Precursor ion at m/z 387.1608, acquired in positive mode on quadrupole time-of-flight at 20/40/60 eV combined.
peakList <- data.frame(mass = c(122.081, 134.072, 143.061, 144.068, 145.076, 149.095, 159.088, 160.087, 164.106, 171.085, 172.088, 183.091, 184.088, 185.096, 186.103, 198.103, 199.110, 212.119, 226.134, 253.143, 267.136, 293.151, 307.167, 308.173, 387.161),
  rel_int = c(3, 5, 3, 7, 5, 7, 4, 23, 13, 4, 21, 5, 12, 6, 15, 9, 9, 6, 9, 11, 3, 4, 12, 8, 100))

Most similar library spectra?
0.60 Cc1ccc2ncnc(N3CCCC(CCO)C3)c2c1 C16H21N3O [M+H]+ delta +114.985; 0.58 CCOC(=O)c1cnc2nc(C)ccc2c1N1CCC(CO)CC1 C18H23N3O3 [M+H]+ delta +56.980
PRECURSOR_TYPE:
[M+H]+
So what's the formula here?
C18H22N6O2S
Identify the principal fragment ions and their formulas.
308.173 C17H20N6+, 307.167 C17H19N6+, 226.134 C14H16N3+, 198.103 C12H12N3+, 186.103 C11H12N3+, 184.088 C11H10N3+, 172.088 C10H10N3+, 160.087 C9H10N3+
Write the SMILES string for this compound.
Cc1ccc2ncnc(N3CCCC(c4n[nH]cc4NS(C)(=O)=O)C3)c2c1
